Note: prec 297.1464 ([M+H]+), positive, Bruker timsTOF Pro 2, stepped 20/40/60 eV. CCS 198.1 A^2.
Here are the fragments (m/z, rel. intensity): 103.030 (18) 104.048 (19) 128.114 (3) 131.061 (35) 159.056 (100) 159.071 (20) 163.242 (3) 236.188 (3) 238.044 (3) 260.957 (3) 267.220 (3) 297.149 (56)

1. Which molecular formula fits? C15H16N6O
2. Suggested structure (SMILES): Cc1nnc2n1CCN(C(=O)c1cn3c(C)cccc3n1)C2
